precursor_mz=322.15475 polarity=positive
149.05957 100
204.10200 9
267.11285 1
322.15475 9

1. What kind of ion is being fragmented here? [M+H]+
2. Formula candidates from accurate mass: C19H19N3O2 (-0.8 ppm), C11H23N5O4S (+1.2 ppm), C12H24F4NO2P (-1.9 ppm), C12H19N9S (-2.9 ppm), C12H16FN9O (+4.0 ppm); 17 CHNOPSFCl formulas within 5 ppm
3. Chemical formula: C19H19N3O2
4. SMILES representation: c1ccc2c(c1)ncn2C1CN(Cc2ccc3c(c2)OCCO3)C1
5. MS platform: Orbitrap ID-X
6. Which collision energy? NCE 20%
